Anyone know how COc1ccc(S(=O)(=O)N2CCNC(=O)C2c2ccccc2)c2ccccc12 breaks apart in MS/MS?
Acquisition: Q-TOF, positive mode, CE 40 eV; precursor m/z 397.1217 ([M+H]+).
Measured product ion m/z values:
221.0273:8 211.0542:19 175.0866:23 173.0603:98 157.0653:100 147.0922:23
